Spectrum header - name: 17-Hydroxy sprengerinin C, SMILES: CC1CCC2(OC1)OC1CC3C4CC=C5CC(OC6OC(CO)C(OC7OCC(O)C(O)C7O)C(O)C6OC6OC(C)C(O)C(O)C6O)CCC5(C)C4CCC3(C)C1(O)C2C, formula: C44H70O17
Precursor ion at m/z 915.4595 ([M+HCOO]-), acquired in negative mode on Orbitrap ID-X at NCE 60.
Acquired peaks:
m/z: 59.0133,71.0132,73.0287,85.0288,89.0238,101.0238,113.0238
RA: 100,81,21,38,41,46,29
annotation: C2H3O2-,C3H3O2-,-,-,C3H5O3-,C4H5O3-,C5H5O3-
